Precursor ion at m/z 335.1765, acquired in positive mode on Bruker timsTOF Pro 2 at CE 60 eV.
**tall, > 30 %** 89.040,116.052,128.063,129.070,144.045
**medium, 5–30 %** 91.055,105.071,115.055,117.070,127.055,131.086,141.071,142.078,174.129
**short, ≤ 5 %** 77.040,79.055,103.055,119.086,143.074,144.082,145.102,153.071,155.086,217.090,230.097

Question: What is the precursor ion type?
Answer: [M+H]+
Question: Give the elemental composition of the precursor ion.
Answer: C21H23N2O2+
Question: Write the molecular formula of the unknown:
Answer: C21H22N2O2
Question: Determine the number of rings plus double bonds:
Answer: 12
Question: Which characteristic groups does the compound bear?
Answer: amide, alcohol, benzene ring, indole, piperidine
Question: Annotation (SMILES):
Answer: O=C(c1cc2ccccc2[nH]1)N1CCC(c2ccccc2CO)CC1
